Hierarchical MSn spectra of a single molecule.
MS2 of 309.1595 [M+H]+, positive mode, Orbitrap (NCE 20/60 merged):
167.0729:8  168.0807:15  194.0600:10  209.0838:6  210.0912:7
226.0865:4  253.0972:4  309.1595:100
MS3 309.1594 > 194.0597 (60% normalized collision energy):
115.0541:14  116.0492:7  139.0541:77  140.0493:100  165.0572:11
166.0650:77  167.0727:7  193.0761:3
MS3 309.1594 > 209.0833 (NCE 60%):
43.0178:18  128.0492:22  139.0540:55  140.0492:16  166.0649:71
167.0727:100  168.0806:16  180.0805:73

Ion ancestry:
C19H21N2O2+ -(C6H13NO)-> C13H8NO+
C19H21N2O2+ -(C5H10NO)-> C14H11NO+
- Formula: C19H20N2O2
- Best-matching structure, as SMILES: CCCCNC(=O)c1cc(-c2ccc(C)o2)nc2ccccc12
- Known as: N-butyl-2-(5-methylfuran-2-yl)quinoline-4-carboxamide
